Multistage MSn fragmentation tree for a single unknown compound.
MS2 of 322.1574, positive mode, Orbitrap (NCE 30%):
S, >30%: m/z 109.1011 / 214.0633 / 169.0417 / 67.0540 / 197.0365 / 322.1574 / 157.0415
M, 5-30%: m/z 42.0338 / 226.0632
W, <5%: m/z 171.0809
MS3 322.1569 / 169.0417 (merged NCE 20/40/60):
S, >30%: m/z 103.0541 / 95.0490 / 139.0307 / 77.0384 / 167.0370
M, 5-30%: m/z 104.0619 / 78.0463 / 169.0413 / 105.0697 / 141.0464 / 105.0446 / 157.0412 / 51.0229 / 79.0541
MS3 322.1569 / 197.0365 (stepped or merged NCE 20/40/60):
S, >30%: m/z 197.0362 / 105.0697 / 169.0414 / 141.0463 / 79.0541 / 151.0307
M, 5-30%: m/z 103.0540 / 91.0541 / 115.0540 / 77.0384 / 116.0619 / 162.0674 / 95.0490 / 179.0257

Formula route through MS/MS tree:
C18H25ClNO2+, minus C9H15NO gives C9H10ClO+
C18H25ClNO2+, minus C8H15N gives C10H10ClO2+
- How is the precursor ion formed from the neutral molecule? [M+H]+
- What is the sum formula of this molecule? C18H24ClNO2
- Structure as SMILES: Cc1cc(OCC(=O)NCCC2=CCCCC2)cc(C)c1Cl
